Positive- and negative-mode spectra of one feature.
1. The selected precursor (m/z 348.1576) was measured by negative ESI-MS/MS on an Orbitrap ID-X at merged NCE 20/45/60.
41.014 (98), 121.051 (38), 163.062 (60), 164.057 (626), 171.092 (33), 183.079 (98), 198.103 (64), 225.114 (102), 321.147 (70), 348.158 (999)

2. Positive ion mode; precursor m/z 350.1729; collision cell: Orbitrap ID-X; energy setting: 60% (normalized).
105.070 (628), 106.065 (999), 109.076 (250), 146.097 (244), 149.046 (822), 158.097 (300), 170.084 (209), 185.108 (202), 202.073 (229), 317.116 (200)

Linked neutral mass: 349.1649 from 348.1576 as [M-H]-, 349.1656 from 350.1729 as [M+H]+
FORMULA: C18H19N7O
FRAGMENTS: from the [M+H]+ precursor, 317.116 C17H13N6O+; 185.108 C12H13N2+; 170.084 C11H10N2+; 149.046 C6H5N4O+; 105.070 C8H9+
SMILES: Cc1ccc(C)c(-n2ncc(Nc3nc4c(cnn4C)c(=O)[nH]3)c2C)c1
